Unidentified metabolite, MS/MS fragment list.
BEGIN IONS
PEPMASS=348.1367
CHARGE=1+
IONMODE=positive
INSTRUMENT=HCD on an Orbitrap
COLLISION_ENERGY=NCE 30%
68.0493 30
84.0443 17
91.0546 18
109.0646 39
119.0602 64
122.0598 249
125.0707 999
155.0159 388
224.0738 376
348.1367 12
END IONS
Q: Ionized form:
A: [M+H]+
Q: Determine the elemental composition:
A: C17H21N3O3S
Q: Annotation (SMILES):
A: c1c(C)nc(C)nc1OC1CCN(S(=O)(=O)c2ccc(C)cc2)C1
